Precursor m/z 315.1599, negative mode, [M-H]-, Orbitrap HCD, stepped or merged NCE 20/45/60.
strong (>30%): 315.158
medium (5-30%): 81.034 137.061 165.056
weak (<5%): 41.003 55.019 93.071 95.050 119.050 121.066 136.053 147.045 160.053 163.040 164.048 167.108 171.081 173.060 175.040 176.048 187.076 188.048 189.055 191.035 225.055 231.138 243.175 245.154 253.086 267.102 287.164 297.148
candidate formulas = C19H24O4 (-0.9 ppm), C13H25N4O3P (+2.4 ppm), C14H27F3O2S (-3.8 ppm), C16H25FO5 (-4.5 ppm); 17 CHNOPSFCl formulas within 5 ppm
formula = C19H24O4
fragments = 297.148 C19H21O3-, 287.164 C18H23O3-, 243.175 C17H23O-, 191.035 C10H7O4-, 165.056 C9H9O3-, 163.040 C9H7O3-, 137.061 C8H9O2-, 119.050 C8H7O-
neutral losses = H2O (water) to 297.148; CO (carbon monoxide) to 287.164
np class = Polyketides; Aromatic polyketides
groups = ketone, aldehyde, phenol, benzene ring
smiles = CCC(C)C=C(C)C=CC(=O)Cc1cc(O)c(C)c(O)c1C=O
name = 6-[(3E,5E,7S)-5,7-dimethyl-2-oxonona-3,5-dienyl]-2,4-dihydroxy-3-methylbenzaldehyde
main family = Trichocomaceae
